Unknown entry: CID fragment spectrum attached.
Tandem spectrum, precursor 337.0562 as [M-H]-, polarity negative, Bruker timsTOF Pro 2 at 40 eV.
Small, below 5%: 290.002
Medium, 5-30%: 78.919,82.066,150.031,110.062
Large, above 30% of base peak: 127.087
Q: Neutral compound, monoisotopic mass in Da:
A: 338.0630
Q: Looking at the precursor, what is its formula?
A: C15H18BrN2O2-
Q: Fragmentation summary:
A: 127.087 C6H11N2O-, 110.062 C6H8NO-, 82.066 C5H8N-, 78.919 Br-
Q: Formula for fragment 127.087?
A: C6H11N2O-
Q: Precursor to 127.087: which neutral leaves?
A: C9H7BrO
Q: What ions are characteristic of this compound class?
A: 78.919 = bromide
Q: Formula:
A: C15H19BrN2O2
Q: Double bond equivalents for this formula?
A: 7
Q: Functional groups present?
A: amide, benzene ring, aryl bromide
Q: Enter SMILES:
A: NC(=O)C1(NC(=O)CCc2ccc(Br)cc2)CCCC1
